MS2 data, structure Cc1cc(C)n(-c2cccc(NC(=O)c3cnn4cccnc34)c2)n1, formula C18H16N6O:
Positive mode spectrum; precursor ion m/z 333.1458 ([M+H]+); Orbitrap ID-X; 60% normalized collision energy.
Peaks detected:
Product m/z	norm. int.	annotation
108.055	0.02
109.039	0.06
118.040	0.04	C6H4N3+
136.050	0.02
146.035	1.00	C7H4N3O+
164.045	0.13
